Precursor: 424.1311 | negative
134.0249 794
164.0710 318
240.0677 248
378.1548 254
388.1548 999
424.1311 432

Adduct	[M+Cl]-
Formula	C24H23NO4
Fragments	388.1548 C24H22NO4-, 134.0249 C7H4NO2-
Neutral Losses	ClH (hydrogen chloride) to 388.1548
Smiles	CCC(Oc1cccc(NC(=O)c2cccc(OC)c2)c1)C(=O)c1ccccc1
Name	N-[3-(1-benzoylpropoxy)phenyl]-3-methoxybenzamide
Instrument	Orbitrap ID-X
Collision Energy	stepped or merged NCE 15/20/60
